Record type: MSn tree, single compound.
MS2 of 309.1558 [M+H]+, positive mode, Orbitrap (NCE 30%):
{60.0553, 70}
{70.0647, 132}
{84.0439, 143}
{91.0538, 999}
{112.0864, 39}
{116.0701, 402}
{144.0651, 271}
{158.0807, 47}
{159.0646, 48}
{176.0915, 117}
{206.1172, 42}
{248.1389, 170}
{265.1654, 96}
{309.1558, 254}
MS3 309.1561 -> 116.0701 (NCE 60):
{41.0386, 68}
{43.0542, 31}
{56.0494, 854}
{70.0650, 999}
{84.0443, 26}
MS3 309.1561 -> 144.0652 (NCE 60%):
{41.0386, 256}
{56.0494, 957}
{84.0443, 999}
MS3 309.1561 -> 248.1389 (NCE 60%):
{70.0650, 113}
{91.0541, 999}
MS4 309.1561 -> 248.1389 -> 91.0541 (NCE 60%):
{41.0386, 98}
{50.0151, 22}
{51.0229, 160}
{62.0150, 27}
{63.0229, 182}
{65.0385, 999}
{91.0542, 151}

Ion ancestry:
C14H21N4O4+ -(C9H11N3O2)-> C5H10NO2+
C14H21N4O4+ -(C8H11N3O)-> C6H10NO3+
C14H21N4O4+ -(CH3NO2)-> C13H18N3O2+ -(C6H11N3O2)-> C7H7+
- Elemental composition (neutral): C14H20N4O4
- Compound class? Benzenoids > Benzene and substituted derivatives > Benzyloxycarbonyls
- Which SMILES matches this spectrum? NC(N)=NCCCC(NC(=O)OCc1ccccc1)C(=O)O
